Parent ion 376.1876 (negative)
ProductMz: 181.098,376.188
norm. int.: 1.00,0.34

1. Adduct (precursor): [M+HCOO]-
2. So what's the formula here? C18H25N3O3
3. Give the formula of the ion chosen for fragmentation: C19H26N3O5-
4. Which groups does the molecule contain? amide; alcohol; urea; benzene ring
5. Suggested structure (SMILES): O=C(NCC(=O)N1CC(CO)c2ccccc21)NC1CCCCC1
6. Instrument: Bruker timsTOF Pro 2
7. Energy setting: 20 eV
8. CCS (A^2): 191.8
